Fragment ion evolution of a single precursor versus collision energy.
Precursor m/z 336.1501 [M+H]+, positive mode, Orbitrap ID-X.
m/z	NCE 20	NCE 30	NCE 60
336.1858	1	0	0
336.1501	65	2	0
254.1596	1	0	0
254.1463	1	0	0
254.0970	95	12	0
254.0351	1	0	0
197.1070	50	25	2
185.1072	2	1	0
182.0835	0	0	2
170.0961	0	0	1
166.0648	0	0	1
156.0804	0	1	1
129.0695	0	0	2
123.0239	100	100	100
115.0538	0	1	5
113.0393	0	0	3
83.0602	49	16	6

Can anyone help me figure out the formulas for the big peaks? 197.1070 C13H13N2+, 123.0239 C7H4FO+, 83.0602 C4H7N2+. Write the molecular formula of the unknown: C20H18FN3O. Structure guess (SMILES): O=C(c1ccccc1F)N1Cc2ccccc2C(c2cnn(C)c2)C1.
